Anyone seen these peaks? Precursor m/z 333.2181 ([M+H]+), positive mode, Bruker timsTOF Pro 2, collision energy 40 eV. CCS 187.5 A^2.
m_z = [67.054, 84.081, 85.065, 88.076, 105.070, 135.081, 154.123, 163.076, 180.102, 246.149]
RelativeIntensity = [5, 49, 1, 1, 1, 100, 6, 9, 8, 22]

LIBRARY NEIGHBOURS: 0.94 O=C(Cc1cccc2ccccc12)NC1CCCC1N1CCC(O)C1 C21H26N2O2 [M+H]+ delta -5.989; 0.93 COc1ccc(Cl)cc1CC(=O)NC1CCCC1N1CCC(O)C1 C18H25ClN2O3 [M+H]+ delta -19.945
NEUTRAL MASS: 332.2100
FORMULA: C19H28N2O3
SMILES: COc1cc(CC(=O)NC2CCCC2N2CCC(O)C2)ccc1C
NAME: N-[(1R,2S)-2-(3-hydroxypyrrolidin-1-yl)cyclopentyl]-2-(3-methoxy-4-methylphenyl)acetamide
